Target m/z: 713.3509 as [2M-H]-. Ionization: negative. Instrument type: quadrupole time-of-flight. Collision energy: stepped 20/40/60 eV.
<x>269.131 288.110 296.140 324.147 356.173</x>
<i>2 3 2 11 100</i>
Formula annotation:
C18H23N5O3
Note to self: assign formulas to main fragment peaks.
356.173 C18H22N5O3-, 324.147 C17H18N5O2-, 288.110 C13H14N5O3-
functional_groups:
amide, methoxy, pyridine, pyrrolidine
Which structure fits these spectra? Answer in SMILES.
c1(C2CN(C(=O)c3ccc(OC4CCCC4)nc3)CC2OC)c[nH]nn1
What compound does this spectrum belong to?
2-(cyclopentyloxy)-5-[(3S,4S)-3-methoxy-4-(1H-1,2,3-triazol-4-yl)pyrrolidine-1-carbonyl]pyridine
